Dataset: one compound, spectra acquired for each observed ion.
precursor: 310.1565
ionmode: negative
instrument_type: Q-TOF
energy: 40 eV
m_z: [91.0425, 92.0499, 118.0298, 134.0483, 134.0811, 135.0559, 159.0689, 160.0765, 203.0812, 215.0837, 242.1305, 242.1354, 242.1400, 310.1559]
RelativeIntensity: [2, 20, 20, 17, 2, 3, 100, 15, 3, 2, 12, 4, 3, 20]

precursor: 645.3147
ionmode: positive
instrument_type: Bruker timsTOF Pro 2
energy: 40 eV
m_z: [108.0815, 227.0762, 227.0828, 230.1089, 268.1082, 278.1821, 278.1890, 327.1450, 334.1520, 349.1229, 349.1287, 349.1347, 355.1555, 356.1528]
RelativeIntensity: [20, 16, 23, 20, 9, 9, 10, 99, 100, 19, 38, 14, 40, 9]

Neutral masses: 311.1638 from 310.1565 as [M-H]-; 311.1627 from 645.3147 as [2M+Na]+.
Formula: C18H21N3O2
Fragments: from the [2M+Na]+ precursor, 334.1520 C18H21N3NaO2+; 268.1082 C15H14N3O2+; 108.0815 C7H10N+
Smiles: Cc1ccc(CNC(=O)c2ccc(NC(=O)C3CC3)cc2)n1C
